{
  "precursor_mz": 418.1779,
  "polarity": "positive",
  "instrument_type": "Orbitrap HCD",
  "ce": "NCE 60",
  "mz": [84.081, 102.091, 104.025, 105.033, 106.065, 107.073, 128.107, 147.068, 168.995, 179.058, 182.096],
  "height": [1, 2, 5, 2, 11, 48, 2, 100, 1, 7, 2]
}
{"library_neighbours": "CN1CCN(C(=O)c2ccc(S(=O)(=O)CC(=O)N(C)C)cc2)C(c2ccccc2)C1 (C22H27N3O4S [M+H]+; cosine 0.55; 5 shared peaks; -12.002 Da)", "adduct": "[M+H]+", "neutral_mass": "417.1722", "formula": "C21H27N3O4S", "groups": "amide, tertiary amine, aniline nitrogen, sulfonamide, benzene ring, morpholine", "smiles": "CC1CN(CCNC(=O)c2cccc(S(=O)(=O)N(C)c3ccccc3)c2)CCO1"}
